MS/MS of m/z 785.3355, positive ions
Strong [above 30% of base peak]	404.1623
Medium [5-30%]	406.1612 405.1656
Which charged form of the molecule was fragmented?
[2M+Na]+
neutral_monoisotopic_mass:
381.1722
Deduce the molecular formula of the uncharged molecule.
C18H27N3O4S
Instrument:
Bruker timsTOF Pro 2
Collision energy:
20 eV
CCS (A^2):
278.7
